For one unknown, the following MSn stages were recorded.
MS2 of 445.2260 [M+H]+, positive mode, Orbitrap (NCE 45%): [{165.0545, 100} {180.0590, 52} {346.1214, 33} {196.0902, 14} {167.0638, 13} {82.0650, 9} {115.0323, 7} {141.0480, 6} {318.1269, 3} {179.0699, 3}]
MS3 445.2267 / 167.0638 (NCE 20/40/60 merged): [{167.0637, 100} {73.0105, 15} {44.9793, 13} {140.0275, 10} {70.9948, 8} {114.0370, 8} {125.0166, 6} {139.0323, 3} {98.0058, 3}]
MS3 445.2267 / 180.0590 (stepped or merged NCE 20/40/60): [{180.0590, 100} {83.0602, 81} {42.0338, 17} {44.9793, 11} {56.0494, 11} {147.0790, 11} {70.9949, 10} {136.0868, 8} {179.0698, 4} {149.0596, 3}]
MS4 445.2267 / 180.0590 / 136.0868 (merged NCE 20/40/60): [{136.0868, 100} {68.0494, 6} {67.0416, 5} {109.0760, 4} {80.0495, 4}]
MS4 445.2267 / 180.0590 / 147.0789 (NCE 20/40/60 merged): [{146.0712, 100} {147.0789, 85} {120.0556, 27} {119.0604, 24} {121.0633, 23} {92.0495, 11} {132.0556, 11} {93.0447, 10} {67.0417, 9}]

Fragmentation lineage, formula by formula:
C23H33N4O3S+, minus C15H22N2O3 gives C8H11N2S+
C23H33N4O3S+, minus C15H23NO3 gives C8H10N3S+, minus CS gives C7H10N3+
C23H33N4O3S+, minus C15H23NO3 gives C8H10N3S+, minus HS gives C8H9N3+
formula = C23H32N4O3S
smiles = c1(CN2CCC(C)CC2)csc(N2CCN(C(=O)c3ccc(OC)cc3OC)CC2)n1
name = 1-(2,4-DIMETHOXYBENZOYL)-4-{4-[(4-METHYLPIPERIDIN-1-YL)METHYL]-1,3-THIAZOL-2-YL}PIPERAZINE
